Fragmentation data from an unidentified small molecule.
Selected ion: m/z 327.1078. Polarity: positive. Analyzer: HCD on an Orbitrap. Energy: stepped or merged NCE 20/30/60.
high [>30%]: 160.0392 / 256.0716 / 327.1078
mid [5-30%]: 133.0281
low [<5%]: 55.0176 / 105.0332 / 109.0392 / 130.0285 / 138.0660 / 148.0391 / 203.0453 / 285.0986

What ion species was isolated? [M+H]+. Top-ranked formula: C16H14N4O4. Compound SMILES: CC(=O)N1CC(c2nc(CN3C(=O)c4ccccc4C3=O)no2)C1.
